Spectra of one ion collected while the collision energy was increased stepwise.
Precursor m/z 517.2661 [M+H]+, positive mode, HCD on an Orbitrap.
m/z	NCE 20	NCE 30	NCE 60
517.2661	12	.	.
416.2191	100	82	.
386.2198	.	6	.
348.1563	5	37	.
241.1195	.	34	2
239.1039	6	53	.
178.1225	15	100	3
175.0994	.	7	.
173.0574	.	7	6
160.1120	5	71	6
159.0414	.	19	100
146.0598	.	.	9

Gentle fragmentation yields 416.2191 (C25H29F3NO+) as the main ion, while stronger fragmentation makes 159.0414 (C8H6F3+) the main ion.
Q: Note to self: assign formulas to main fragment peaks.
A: 416.2191 C25H29F3NO+, 241.1195 C14H16F3+, 239.1039 C14H14F3+, 178.1225 C11H16NO+, 160.1120 C11H14N+, 159.0414 C8H6F3+
Q: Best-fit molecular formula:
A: C29H35F3N2O3
Q: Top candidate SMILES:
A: CCc1cc(C(C)=NOCc2ccc(C3CCCCC3)c(C(F)(F)F)c2)ccc1CN1CC(C(=O)O)C1
Q: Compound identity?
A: Siponimod
